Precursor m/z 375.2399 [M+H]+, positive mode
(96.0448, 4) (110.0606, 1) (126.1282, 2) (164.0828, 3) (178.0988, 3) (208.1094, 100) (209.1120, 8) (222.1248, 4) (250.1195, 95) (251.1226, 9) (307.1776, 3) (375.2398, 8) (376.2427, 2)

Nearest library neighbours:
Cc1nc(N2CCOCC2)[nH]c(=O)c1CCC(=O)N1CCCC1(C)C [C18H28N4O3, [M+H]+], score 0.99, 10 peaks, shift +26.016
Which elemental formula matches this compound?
C20H30N4O3
Main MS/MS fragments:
250.1195 C12H16N3O3+; 222.1248 C11H16N3O2+; 208.1094 C10H14N3O2+; 164.0828 C8H10N3O+; 96.0448 C5H6NO+
Any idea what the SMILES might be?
C1COCCN1c1nc(C)c(CCC(=O)N(C2CC2)C(C)C2CC2)c(=O)[nH]1
Instrument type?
Bruker timsTOF Pro 2
Which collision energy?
stepped 20/40/60 eV
CCS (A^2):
200.4
